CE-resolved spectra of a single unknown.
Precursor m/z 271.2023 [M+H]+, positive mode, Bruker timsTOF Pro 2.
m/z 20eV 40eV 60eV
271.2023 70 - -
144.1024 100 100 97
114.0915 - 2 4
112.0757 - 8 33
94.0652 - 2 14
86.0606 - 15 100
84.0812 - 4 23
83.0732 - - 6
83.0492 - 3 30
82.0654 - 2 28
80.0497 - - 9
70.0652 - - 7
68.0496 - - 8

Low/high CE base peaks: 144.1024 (C7H14NO2+) / 86.0606 (C4H8NO+).
1. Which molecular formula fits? C14H26N2O3
2. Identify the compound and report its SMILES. COC1CC(CO)N(CC(=O)N2CCCCC2C)C1
